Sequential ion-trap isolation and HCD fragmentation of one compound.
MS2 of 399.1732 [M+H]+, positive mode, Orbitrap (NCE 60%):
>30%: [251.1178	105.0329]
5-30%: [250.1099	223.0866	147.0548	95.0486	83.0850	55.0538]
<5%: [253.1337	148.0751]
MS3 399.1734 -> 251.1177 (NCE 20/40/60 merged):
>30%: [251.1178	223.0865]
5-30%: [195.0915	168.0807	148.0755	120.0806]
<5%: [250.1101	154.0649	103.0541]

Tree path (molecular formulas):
C22H27N2O3S+ -(C6H12O2S)-> C16H15N2O+
Formula: C22H26N2O3S
Smiles: O=C(c1ccccc1)N1CCCc2ccc(NS(=O)(=O)C3CCCCC3)cc21
